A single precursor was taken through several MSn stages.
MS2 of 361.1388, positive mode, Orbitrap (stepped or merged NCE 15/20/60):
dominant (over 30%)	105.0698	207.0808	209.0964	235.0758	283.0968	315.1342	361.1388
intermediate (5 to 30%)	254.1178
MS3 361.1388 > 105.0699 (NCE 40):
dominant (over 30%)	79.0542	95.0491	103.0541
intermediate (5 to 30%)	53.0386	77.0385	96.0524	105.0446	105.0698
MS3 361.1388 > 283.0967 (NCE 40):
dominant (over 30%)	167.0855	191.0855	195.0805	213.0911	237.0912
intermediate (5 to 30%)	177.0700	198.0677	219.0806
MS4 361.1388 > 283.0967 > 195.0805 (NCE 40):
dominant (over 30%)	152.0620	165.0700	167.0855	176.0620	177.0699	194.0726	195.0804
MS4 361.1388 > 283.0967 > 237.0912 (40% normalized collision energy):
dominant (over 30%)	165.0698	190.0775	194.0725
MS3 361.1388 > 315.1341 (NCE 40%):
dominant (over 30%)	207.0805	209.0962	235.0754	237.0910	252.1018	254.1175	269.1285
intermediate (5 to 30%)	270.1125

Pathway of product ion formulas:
C18H21N2O6+ -(CH6N2O2)-> C17H15O4+ -(C3H4O3)-> C14H11O+
C18H21N2O6+ -(CH6N2O2)-> C17H15O4+ -(CH2O2)-> C16H13O2+
C18H21N2O6+ -(CH2O2)-> C17H19N2O4+
{"adduct": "[M+H]+", "formula": "C18H20N2O6", "name": "L,L-dityrosine", "smiles": "NC(Cc1ccc(O)c(-c2cc(CC(N)C(=O)O)ccc2O)c1)C(=O)O"}
